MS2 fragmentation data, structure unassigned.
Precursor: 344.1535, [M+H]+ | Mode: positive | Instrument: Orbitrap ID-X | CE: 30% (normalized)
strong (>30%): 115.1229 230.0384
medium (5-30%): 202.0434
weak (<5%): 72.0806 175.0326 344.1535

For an [M+H]+ ion, the uncharged species has mass 344.1535 - 1.0073 = 343.1462 Da.
formula_candidates=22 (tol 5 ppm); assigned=C17H21N5OS; error=-1.3 ppm; rdbe=10
Identify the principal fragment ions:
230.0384 C11H8N3OS+, loss of C6H14N2
202.0434 C10H8N3S+, loss of C7H14N2O
115.1229 C6H15N2+, loss of C11H7N3OS
Structure: CCN1CCN(C(c2ccccc2)c2sc3ncnn3c2O)CC1 (C17H21N5OS).
